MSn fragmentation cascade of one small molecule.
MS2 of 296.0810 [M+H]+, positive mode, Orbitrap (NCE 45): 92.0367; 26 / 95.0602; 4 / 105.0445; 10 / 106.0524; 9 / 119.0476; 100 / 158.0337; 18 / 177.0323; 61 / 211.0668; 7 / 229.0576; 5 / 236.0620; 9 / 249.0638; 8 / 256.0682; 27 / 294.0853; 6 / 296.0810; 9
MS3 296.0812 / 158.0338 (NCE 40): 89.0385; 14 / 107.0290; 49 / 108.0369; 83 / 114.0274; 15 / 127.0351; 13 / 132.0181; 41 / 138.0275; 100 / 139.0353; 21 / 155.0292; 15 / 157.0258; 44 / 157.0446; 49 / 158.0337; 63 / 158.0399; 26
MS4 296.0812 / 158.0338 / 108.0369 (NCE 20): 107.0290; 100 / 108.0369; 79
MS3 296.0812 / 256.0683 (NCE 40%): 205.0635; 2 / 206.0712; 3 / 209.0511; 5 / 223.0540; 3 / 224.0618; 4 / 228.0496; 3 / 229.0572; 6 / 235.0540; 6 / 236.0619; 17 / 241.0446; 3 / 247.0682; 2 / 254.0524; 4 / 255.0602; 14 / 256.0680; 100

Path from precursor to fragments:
C14H10F4N3+, minus F2H2 gives C14H8F2N3+
1. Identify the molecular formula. C14H9F4N3
2. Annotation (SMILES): N#Cc1ccc(NCc2cc(F)cc(C(F)(F)F)c2)cn1
